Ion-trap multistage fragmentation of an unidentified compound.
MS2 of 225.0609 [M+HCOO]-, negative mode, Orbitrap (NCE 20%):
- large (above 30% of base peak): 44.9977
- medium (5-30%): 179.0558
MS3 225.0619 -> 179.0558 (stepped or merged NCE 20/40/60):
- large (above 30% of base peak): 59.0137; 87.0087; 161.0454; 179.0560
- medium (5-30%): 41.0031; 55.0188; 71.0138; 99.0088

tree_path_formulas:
C7H13O8- -(CH2O2)-> C6H11O6-
What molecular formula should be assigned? C6H12O6. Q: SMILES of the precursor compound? OC1C(O)C(O)C(O)C(O)C1O. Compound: inositol.
